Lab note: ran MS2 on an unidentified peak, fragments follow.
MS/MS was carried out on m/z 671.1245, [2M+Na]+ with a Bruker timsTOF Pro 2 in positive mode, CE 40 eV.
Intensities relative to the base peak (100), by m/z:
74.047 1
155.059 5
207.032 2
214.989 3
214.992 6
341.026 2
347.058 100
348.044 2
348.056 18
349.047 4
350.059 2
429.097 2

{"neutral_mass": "324.0681", "precursor_ion": "C32H24N8NaO4S2+", "fragments": "347.058 C16H12N4NaO2S+", "formula": "C16H12N4O2S", "rdbe": "13", "groups": "benzene ring; thiophene; pyrimidine", "smiles": "Cc1ccc(-c2noc(Cn3cnc4sccc4c3=O)n2)cc1"}
